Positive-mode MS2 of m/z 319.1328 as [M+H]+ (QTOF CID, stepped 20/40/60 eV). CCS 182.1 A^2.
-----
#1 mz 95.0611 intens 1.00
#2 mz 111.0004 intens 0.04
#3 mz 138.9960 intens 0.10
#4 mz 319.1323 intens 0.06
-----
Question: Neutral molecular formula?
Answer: C16H19ClN4O
Question: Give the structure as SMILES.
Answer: Cn1nccc1CN1CCN(C(=O)c2ccc(Cl)cc2)CC1
